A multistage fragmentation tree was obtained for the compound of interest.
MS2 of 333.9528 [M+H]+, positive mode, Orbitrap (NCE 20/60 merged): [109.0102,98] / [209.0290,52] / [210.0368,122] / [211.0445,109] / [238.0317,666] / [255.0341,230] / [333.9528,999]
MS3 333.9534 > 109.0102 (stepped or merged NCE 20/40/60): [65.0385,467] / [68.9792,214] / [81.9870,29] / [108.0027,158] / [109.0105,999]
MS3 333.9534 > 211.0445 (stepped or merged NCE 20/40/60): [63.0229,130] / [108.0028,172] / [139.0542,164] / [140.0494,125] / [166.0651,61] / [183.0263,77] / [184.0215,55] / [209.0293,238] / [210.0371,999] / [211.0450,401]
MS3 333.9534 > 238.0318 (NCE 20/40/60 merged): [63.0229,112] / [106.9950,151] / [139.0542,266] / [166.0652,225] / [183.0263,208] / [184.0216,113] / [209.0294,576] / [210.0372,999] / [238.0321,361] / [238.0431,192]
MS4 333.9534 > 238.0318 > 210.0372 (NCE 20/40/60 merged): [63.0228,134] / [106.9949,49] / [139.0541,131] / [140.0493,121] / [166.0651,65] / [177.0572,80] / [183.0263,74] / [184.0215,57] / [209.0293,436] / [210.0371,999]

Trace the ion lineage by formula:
C14H9BrNO2S+ -(CBrO2)-> C13H9NS+
C14H9BrNO2S+ -(BrHO)-> C14H8NOS+ -(CO)-> C13H8NS+
{"formula": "C14H8BrNO2S", "class": "Organoheterocyclic compounds / Benzothiazoles", "smiles": "O=C(O)c1ccc2nc(-c3ccccc3Br)sc2c1"}
